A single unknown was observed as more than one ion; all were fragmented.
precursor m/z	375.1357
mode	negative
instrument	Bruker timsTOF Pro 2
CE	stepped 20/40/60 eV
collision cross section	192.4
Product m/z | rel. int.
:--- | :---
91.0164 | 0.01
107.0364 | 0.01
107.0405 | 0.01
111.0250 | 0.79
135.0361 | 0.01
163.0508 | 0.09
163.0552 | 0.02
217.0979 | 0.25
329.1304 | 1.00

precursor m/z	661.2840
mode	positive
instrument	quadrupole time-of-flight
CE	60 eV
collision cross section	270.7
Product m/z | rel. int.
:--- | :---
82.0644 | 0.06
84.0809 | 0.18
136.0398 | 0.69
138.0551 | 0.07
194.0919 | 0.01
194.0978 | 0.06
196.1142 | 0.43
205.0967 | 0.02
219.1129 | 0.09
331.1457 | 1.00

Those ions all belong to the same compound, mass 330.1375 from 375.1357 as [M+HCOO]-; 330.1384 from 661.2840 as [2M+H]+.
Q: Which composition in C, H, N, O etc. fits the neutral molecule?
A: C18H19FN2O3
Q: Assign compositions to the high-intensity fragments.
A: from the [2M+H]+ precursor, 331.1457 C18H20FN2O3+; 219.1129 C12H15N2O2+; 138.0551 C7H8NO2+; 136.0398 C7H6NO2+; 84.0809 C5H10N+
Q: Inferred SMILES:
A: N1(C(=O)c2c[nH]c(=O)cc2C)CCC(Oc2ccccc2F)CC1
